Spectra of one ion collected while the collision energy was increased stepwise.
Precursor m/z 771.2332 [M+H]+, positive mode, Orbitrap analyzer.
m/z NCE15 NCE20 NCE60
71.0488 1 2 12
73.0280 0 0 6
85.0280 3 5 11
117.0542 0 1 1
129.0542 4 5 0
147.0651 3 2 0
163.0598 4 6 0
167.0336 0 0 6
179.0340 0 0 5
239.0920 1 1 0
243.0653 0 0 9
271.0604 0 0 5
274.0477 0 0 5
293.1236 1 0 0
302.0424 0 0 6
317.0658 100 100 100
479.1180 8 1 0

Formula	C34H42O20
Name	Xanthorhamnin
Smiles	COc1cc(O)c2c(=O)c(OC3OC(COC4OC(C)C(O)C(OC5OC(C)C(O)C(O)C5O)C4O)C(O)C(O)C3O)c(-c3ccc(O)c(O)c3)oc2c1
